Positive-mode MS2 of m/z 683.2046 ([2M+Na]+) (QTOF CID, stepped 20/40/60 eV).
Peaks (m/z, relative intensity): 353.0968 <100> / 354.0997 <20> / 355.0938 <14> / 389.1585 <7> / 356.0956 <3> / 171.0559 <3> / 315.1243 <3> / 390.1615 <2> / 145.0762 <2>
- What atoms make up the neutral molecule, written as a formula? C14H22N2O3S2
- Groups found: amide; sulfonamide; thiophene
- Putative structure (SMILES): CC(C)(C)c1ccc(S(=O)(=O)NC2(CC(N)=O)CCC2)s1
